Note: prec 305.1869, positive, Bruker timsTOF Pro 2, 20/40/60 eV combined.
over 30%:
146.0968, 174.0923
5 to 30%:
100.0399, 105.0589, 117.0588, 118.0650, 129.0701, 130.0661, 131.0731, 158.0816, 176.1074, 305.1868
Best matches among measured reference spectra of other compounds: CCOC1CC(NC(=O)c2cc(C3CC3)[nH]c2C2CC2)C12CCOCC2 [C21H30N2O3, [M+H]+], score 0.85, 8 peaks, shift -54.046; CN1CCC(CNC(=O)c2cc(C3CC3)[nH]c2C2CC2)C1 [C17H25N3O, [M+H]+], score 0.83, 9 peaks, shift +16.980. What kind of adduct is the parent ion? [M+H]+. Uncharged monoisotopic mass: 304.1787. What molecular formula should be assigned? C17H24N2O3. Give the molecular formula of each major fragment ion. 174.0923 C11H12NO+, 146.0968 C10H12N+, 131.0731 C9H9N+, 130.0661 C9H8N+, 100.0399 C4H6NO2+. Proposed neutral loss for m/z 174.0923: C6H13NO2. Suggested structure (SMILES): COC1CN(C(=O)c2cc(C3CC3)[nH]c2C2CC2)CC1OC. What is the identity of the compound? 2,5-dicyclopropyl-3-[(3R,4S)-3,4-dimethoxypyrrolidine-1-carbonyl]-1H-pyrrole.
